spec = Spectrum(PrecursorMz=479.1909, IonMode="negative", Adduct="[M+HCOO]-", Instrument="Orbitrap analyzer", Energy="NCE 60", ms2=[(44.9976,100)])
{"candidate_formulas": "C22H33F3OS2 (+0.5 ppm), C22H25F3N4O2 (-0.6 ppm), C25H27FN4S (-3.1 ppm), C15H31FN2O11 (+3.5 ppm), C15H32ClFN4O7 (-3.8 ppm); 81 CHNOPSFCl formulas within 5 ppm", "formula": "C22H25F3N4O2", "rdbe": "11", "groups": "methoxy, urea, benzene ring, pyridine, pyrrolidine, trifluoromethyl", "smiles": "c1(CCNC(=O)N2CCC3CN(c4ccc(C(F)(F)F)cn4)CC32)ccc(OC)cc1"}
